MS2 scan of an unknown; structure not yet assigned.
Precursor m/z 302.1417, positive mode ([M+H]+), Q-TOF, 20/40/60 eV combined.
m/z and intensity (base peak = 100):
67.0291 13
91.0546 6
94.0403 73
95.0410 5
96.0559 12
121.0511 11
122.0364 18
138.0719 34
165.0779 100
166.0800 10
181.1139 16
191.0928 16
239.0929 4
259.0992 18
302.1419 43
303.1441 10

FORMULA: C15H16FN5O
SMILES: Nc1nccnc1C(=O)N1CCN(c2ccccc2F)CC1
NAME: 3-[4-(2-fluorophenyl)piperazine-1-carbonyl]pyrazin-2-amine
